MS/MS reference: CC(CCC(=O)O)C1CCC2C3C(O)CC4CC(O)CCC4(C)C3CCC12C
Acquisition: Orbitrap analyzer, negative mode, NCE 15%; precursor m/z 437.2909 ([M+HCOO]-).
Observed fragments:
mz,intensity
437.2894,6
391.2840,100
44.9977,13
